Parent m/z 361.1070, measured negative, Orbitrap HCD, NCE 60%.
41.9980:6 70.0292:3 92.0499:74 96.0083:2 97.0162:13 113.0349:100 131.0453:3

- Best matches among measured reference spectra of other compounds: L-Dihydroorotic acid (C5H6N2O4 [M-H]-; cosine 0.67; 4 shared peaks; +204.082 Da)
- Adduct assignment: [M+Cl]-
- Formulas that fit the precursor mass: C15H20F2N4S (-0.2 ppm), C17H18N4O3 (-0.9 ppm), C11H19N8O2P (+2.3 ppm); 24 CHNOPSFCl formulas within 5 ppm
- Chemical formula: C17H18N4O3
- 2D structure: O=C(CCC(=O)Nc1ccccc1)NNC(=O)Nc1ccccc1
